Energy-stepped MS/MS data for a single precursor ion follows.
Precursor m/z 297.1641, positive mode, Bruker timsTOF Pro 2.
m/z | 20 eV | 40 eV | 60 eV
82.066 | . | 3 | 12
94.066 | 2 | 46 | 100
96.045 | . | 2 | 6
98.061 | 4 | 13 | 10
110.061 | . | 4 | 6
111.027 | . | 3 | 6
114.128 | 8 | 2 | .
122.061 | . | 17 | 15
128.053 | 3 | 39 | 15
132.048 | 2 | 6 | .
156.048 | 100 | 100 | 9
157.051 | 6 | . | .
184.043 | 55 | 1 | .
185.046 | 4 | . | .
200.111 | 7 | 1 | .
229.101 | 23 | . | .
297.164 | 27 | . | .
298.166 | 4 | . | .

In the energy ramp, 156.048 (C7H10NOS+) starts as the base peak and 94.066 (C6H8N+) ends as it.
Q: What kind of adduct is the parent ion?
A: [M+H]+
Q: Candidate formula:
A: C15H24N2O2S
Q: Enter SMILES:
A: CCN(C(=O)C1CSC2(C)CCC(=O)N12)C1CCCC1
